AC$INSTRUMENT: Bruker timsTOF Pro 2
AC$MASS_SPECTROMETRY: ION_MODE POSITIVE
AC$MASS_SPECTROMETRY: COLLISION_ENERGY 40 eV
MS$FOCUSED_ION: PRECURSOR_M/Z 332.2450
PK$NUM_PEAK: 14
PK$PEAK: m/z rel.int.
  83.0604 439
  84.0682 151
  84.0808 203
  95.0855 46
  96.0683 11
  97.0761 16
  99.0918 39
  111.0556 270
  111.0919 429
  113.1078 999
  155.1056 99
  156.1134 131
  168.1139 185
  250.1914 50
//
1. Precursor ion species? [M+H]+
2. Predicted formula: C18H29N5O
3. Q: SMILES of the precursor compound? C1CCC=C1CCNC(=O)N1CCN(CC)C(c2nccn2C)C1
